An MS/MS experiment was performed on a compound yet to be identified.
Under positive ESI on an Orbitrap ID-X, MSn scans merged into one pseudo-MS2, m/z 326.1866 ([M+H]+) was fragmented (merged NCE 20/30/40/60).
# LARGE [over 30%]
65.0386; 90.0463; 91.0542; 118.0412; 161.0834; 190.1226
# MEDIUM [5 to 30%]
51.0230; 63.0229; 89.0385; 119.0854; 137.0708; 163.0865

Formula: C19H23N3O2
Smiles: CCC(C(=O)NCCn1cnc(C2CC2)cc1=O)c1ccccc1
Name: N-[2-(4-cyclopropyl-6-oxo-1,6-dihydropyrimidin-1-yl)ethyl]-2-phenylbutanamide
